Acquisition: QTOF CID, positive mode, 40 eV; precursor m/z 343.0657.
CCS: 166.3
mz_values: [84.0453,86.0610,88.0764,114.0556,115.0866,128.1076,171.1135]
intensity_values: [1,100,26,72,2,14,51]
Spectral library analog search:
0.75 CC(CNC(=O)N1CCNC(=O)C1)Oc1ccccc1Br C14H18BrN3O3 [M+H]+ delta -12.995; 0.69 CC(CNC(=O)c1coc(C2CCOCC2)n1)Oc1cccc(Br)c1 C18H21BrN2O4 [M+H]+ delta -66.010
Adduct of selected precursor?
[M+H]+
If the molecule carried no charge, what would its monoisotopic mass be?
342.0579
What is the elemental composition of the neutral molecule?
C14H19BrN2O3
Proposed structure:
CC(CNC(=O)N1CCCCO1)Oc1ccccc1Br
State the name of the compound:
N-[2-(2-bromophenoxy)propyl]-1,2-oxazinane-2-carboxamide
